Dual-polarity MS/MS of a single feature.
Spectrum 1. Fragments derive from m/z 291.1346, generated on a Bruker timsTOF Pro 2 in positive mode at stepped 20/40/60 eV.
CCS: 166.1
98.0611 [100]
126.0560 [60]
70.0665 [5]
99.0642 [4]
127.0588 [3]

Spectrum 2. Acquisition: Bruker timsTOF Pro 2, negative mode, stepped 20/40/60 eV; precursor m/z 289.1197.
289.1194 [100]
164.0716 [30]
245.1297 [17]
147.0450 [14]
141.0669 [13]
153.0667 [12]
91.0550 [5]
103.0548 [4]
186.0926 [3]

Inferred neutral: 290.1273 from 291.1346 as [M+H]+, 290.1270 from 289.1197 as [M-H]-
Formula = C15H18N2O4
Fragments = from the [M-H]- precursor, 245.1297 C14H17N2O2-; 164.0716 C9H10NO2-; 153.0667 C7H9N2O2-; 147.0450 C9H7O2-; 141.0669 C6H9N2O2-
Smiles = O=C1CCCN1CC(=O)NC(Cc1ccccc1)C(=O)O
Name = 2-[2-(2-oxopyrrolidin-1-yl)acetamido]-3-phenylpropanoic acid
